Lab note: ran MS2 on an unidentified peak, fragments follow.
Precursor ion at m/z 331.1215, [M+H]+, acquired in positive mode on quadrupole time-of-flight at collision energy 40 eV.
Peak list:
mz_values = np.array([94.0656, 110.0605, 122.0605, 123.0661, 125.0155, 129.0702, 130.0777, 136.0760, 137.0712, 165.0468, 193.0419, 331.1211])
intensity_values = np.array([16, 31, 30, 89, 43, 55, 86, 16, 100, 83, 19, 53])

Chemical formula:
C18H19ClN2O2
Annotated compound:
1-[(2-chlorophenyl)methyl]-N-[(2-methoxypyridin-4-yl)methyl]cyclopropane-1-carboxamide
Can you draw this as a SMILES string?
COc1cc(CNC(=O)C2(Cc3ccccc3Cl)CC2)ccn1
